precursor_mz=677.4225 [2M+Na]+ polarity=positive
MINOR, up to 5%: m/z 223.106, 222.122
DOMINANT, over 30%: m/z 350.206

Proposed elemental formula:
C16H29N3O4
What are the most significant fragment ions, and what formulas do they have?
350.206 C16H29N3NaO4+, 222.122 C9H17N3NaO2+
Which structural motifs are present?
carboxylic acid, amide, urea, piperidine
Compound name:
3-{[1-(dimethylcarbamoyl)piperidin-4-yl]formamido}-3-ethylpentanoic acid
Enter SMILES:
CCC(CC)(CC(=O)O)NC(=O)C1CCN(C(=O)N(C)C)CC1
Instrument:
Bruker timsTOF Pro 2
Which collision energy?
40 eV
CCS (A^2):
257.8
